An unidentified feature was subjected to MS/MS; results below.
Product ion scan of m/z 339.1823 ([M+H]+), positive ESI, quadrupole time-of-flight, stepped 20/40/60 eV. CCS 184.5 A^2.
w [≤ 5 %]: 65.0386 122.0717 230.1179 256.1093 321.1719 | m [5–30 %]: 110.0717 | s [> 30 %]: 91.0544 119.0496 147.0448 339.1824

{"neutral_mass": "338.1743", "fragments": "230.1179 C14H16NO2+, 147.0448 C9H7O2+, 119.0496 C8H7O+, 110.0717 C5H8N3+, 91.0544 C7H7+", "formula": "C19H22N4O2", "rdbe": "11", "smiles": "Cc1ccc(NC2CCN(C(=O)c3ccc4c(c3)COC4)CC2)nn1"}
